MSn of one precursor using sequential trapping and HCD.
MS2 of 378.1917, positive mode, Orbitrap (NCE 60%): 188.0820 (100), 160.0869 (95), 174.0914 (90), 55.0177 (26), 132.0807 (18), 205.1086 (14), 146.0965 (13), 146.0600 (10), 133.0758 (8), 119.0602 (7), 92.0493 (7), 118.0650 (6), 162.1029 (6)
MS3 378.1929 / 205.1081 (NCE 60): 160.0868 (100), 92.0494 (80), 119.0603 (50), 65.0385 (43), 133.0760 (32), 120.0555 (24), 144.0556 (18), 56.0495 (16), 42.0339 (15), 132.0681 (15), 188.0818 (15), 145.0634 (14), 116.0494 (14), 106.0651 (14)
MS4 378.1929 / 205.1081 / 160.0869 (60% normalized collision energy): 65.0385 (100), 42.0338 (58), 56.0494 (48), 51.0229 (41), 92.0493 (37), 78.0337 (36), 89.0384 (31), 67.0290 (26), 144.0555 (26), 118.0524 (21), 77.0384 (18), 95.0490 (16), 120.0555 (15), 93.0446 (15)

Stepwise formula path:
C21H24N5O2+, minus C11H11NO gives C10H13N4O+, minus CH3NO gives C9H10N3+
In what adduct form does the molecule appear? [M+H]+. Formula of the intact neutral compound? C21H23N5O2. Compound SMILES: O=C1CCc2cc(C(C)NC(=O)c3cc4c(C)nn(C)c4nc3C)ccc2N1.
